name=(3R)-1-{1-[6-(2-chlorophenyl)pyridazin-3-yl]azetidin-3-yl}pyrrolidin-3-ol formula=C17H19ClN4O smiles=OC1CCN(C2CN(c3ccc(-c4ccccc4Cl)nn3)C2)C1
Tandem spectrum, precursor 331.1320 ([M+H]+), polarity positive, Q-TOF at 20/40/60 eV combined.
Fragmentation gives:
# > 30 %
100.076 [C5H10NO+]	218.048 [C11H9ClN3+]	331.132 [C17H20ClN4O+]
# 5–30 %
111.000 [C6H4Cl+]	189.022 [C10H6ClN2+]	244.064 [C13H11ClN3+]	246.080 [C13H13ClN3+]
# ≤ 5 %
82.066 [C5H8N+]	112.076 [C6H10NO+]	149.016	155.062	182.073	230.049 [C12H9ClN3+]	232.064 [C12H11ClN3+]
